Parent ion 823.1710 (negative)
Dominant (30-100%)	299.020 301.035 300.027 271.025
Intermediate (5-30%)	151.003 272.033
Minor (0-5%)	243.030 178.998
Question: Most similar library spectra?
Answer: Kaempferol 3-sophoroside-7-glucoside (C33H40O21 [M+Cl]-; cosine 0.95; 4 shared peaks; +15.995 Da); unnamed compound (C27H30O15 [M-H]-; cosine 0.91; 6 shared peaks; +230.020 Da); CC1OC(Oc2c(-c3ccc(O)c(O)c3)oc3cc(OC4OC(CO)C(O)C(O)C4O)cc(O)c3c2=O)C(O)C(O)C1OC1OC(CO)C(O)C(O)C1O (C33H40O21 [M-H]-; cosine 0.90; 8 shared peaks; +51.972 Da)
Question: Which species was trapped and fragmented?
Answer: [M+Cl]-
Question: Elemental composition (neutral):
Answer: C33H40O22
Question: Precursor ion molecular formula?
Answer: C33H40ClO22-
Question: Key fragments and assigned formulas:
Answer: 301.035 C15H9O7-; 300.027 C15H8O7-; 299.020 C15H7O7-
Question: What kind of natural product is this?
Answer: Shikimates and Phenylpropanoids; Flavonoids; Flavonols
Question: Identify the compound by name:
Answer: Quercetin 3-O-beta-D-glucose-7-O-beta-D-gentiobioside
Question: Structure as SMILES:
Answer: O=c1c(OC2OC(CO)C(O)C(O)C2O)c(-c2ccc(O)c(O)c2)oc2cc(OC3OC(COC4OC(CO)C(O)C(O)C4O)C(O)C(O)C3O)cc(O)c12
Question: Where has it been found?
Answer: Gleditsia triacanthos
Question: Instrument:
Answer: Orbitrap ID-X
Question: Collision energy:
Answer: NCE 60%
